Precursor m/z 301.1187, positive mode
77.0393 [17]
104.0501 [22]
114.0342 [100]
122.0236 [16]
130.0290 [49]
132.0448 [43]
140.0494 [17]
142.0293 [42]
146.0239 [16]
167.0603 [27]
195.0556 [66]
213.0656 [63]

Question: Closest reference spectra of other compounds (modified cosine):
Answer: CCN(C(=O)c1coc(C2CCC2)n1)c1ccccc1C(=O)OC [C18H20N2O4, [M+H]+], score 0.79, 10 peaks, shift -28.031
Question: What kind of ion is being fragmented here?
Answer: [M+H]+
Question: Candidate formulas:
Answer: C16H16N2O4 (+1.4 ppm), C13H20ClF3O2 (+3.4 ppm), C10H18F2N2O6 (-6.2 ppm); 43 CHNOPSFCl formulas within 10 ppm
Question: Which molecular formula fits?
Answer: C16H16N2O4
Question: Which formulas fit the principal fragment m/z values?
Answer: 213.0656 C12H9N2O2+; 195.0556 C12H7N2O+; 167.0603 C11H7N2+; 146.0239 C8H4NO2+; 132.0448 C8H6NO+; 130.0290 C8H4NO+; 104.0501 C7H6N+; 77.0393 C6H5+
Question: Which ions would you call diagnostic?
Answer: 77.0393 = phenyl
Question: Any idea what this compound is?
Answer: methyl 2-(2-cyclobutyl-1,3-oxazole-4-amido)benzoate
Question: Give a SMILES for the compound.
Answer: c1cccc(NC(=O)c2coc(C3CCC3)n2)c1C(=O)OC
Question: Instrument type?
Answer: Bruker timsTOF Pro 2
Question: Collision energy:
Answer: 60 eV
Question: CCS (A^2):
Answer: 248.5
